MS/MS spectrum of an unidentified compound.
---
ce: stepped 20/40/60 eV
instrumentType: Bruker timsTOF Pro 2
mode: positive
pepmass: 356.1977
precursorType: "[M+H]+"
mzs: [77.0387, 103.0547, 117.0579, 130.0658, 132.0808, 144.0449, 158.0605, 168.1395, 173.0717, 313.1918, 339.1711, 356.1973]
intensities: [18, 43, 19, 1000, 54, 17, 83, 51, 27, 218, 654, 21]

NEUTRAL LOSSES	H3N (ammonia) to 339.1711; CHNO (isocyanic acid) to 313.1918
FORMULA	C20H25N3O3
SMILES	c1c(C(N)=O)c2ccccc2n1CC(=O)N1CCC(C2CCOCC2)C1
NAME	1-{2-[3-(oxan-4-yl)pyrrolidin-1-yl]-2-oxoethyl}-1H-indole-3-carboxamide
